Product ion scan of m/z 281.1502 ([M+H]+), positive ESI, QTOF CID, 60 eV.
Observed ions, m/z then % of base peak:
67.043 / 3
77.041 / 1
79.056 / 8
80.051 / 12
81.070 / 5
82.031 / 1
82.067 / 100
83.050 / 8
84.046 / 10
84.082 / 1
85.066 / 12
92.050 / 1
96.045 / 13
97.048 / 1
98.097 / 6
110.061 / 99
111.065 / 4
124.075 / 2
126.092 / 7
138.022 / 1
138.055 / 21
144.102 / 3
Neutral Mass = 280.1423
Precursor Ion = C14H21N2O4+
Fragments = 138.055 C7H8NO2+, 110.061 C6H8NO+, 82.067 C5H8N+
Formula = C14H20N2O4
Rdbe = 6
Groups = carboxylic acid, amide, piperidine
Smiles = Cc1cc(CCC(=O)N2CCC(CC(=O)O)CC2)no1
